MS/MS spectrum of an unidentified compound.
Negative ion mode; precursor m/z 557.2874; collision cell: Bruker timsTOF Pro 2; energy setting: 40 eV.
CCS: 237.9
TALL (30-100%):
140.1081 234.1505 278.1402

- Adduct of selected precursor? [2M-H]-
- Give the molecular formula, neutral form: C15H21NO4
- Assigned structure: Cc1cc(CNC(=O)C2CCCC2(C)C)oc1C(=O)O
